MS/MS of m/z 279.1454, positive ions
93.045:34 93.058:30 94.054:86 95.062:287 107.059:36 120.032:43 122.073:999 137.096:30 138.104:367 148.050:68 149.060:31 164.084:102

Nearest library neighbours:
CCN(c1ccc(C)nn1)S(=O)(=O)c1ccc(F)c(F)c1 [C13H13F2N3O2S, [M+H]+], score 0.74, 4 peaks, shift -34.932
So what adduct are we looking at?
[M+H]+
Monoisotopic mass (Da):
278.1379
Formula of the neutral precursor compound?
C13H18N4O3
Deduce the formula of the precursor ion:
C13H19N4O3+
Q: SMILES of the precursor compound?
CN(C)c1cncc(NC(=O)C2CCC(C(=O)O)N2)c1
Instrument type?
Bruker timsTOF Pro 2
Which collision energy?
60 eV
CCS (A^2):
164.2
